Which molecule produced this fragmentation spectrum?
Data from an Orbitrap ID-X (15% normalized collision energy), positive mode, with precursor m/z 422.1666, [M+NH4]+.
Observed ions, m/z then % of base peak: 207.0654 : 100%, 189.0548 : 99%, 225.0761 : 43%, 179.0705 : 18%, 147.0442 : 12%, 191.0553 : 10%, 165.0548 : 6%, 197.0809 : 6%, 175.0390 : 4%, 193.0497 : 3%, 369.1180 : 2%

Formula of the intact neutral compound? C17H24O11. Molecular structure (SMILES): COC(=O)C1=COC(OC2OC(CO)C(O)C(O)C2O)C2C(CO)=CCC12O. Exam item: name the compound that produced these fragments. Theviridoside.
